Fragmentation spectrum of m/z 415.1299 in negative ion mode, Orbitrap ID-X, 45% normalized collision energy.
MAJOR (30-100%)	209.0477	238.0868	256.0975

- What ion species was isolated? [M-H]-
- Which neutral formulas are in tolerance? C24H20N2O5 (-0.1 ppm), C14H18F2N8O5 (+0.9 ppm), C17H26ClN4O4P (-2.0 ppm), C14H26FN2O9P (+2.8 ppm); 101 CHNOPSFCl formulas within 5 ppm
- Suggest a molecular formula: C24H20N2O5
- Which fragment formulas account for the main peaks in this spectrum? 256.0975 C15H14NO3-; 238.0868 C15H12NO2-; 209.0477 C13H7NO2-
- Can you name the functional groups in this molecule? amide; lactam; benzene ring
- What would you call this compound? N-(1,3-BENZODIOXOL-5-YLMETHYL)-10-ETHYL-11-OXO-10,11-DIHYDRODIBENZO[B,F][1,4]OXAZEPINE-8-CARBOXAMIDE
- Enter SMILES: CCN1C(=O)c2ccccc2Oc2ccc(C(=O)NCc3ccc4c(c3)OCO4)cc21
